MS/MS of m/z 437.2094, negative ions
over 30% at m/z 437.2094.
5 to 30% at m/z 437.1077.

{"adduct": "[M+Cl]-", "formula": "C24H34O5", "instrument": "Orbitrap ID-X", "collision_energy": "NCE 15%"}
